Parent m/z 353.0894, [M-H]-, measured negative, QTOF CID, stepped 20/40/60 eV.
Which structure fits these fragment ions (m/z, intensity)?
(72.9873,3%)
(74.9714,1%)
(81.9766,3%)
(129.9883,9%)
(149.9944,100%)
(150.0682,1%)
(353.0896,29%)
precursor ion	C15H15F2N4O2S-
fragments	149.9944 C3H2F2N3S-, 129.9883 C3HFN3S-
formula	C15H16F2N4O2S
rdbe	9
name	1-[cyclopropyl(4-methoxyphenyl)methyl]-3-[5-(difluoromethyl)-1,3,4-thiadiazol-2-yl]urea
smiles	FC(F)c1nnc(NC(=O)NC(c2ccc(OC)cc2)C2CC2)s1
